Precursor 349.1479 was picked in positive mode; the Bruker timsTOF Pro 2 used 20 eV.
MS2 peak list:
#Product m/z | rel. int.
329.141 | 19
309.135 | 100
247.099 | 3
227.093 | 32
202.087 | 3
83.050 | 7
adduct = [M+H]+
formula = C17H18F2N4O2
smiles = Cc1[nH]nc(C(F)F)c1NC(=O)c1cccc(NC(=O)C2CC2C)c1
name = N-[3-(difluoromethyl)-5-methyl-1H-pyrazol-4-yl]-3-(2-methylcyclopropaneamido)benzamide
